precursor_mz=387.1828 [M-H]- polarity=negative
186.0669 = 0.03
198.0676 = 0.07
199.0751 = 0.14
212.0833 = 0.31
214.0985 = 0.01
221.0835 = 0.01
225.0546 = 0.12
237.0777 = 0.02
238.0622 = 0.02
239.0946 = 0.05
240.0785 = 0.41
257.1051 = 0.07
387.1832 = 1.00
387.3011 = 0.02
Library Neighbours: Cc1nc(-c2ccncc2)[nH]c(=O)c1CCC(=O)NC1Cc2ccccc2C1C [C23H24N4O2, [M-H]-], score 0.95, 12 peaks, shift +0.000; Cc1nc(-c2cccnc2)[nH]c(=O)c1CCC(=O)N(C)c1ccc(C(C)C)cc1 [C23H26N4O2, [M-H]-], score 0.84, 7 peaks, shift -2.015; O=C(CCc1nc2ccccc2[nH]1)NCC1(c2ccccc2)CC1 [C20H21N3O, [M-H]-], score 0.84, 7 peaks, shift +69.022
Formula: C23H24N4O2
Fragments: 240.0785 C13H10N3O2-; 225.0546 C12H7N3O2-; 212.0833 C12H10N3O-
Smiles: Cc1nc(-c2cccnc2)[nH]c(=O)c1CCC(=O)NC1(C)Cc2ccccc2C1
Instrument: Bruker timsTOF Pro 2
Collision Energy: 20/40/60 eV combined
Ccs: 200.1
